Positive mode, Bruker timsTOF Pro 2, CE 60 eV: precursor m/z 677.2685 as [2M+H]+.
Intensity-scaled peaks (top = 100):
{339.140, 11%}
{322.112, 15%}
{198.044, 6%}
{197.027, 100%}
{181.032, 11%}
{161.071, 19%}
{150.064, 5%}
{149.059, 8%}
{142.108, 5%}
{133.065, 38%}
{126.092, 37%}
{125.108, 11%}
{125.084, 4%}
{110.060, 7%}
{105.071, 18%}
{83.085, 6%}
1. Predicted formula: C16H22N2O4S
2. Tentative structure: CC1(C)NC(=O)CCC1NS(=O)(=O)c1ccc2c(c1)CCCO2
3. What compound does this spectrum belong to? N-(2,2-dimethyl-6-oxopiperidin-3-yl)-3,4-dihydro-2H-1-benzopyran-6-sulfonamide
